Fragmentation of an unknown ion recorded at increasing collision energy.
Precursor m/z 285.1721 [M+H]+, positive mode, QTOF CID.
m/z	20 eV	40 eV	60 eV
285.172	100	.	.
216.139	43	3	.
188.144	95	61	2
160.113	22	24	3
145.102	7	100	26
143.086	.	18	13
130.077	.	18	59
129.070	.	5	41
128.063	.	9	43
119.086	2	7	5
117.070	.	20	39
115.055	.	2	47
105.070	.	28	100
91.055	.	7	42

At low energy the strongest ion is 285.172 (C16H21N4O+), but at high energy 105.070 (C8H9+) outgrows it.
Q: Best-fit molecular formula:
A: C16H20N4O
Q: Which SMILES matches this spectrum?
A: Cc1ccccc1C1CCN(C(=O)C(C)n2cncn2)C1
